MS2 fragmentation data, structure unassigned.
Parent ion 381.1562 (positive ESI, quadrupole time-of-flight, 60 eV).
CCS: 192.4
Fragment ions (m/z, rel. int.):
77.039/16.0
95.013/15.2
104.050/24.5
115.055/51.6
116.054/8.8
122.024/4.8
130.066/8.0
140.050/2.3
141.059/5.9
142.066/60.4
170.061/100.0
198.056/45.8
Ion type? [M+H]+. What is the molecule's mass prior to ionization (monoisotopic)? 380.1485. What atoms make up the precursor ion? C20H21N4O4+. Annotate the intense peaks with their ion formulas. 198.056 C12H8NO2+, 170.061 C11H8NO+, 142.066 C10H8N+, 141.059 C10H7N+, 122.024 C6H4NO2+, 95.013 C5H3O2+, 77.039 C6H5+. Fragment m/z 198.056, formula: C12H8NO2+. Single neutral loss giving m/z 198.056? C8H13N3O2. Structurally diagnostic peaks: 77.039 = phenyl. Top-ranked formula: C20H20N4O4. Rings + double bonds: 13. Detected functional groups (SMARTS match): amide, methoxy, benzene ring, pyridine, pyrrolidine. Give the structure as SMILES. COC1CC(c2nnc(C)o2)N(C(=O)c2ccc(Oc3ccccc3)nc2)C1.
